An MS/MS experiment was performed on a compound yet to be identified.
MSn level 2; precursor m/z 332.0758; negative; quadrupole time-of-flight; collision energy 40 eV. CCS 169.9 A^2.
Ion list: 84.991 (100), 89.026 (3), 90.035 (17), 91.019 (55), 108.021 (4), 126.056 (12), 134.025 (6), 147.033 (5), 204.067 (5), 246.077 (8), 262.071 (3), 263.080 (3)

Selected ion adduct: [M-H]-
What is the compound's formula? C14H14F3NO5
Which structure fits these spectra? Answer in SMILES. COC(=O)C1(CNC(=O)c2cccc(O)c2OC(F)(F)F)CC1
